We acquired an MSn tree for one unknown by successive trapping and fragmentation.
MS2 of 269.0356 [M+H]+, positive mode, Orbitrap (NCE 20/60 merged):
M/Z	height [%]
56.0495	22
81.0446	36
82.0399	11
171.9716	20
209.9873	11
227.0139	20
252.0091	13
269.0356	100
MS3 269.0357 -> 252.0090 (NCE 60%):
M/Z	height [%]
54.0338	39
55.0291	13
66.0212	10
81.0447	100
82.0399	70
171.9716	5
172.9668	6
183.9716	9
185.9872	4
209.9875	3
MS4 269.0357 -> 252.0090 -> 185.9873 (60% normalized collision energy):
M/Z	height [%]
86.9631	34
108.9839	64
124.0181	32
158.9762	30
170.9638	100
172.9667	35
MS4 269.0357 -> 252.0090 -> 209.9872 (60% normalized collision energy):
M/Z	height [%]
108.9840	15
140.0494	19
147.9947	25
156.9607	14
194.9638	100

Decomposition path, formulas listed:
C11H11Cl2N4+ -(H3N)-> C11H8Cl2N3+ -(CH2N2)-> C10H6Cl2N+
Question: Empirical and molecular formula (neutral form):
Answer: C11H10Cl2N4
Question: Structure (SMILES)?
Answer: N(C)c1cc(-c2cccc(Cl)c2Cl)nc(N)n1
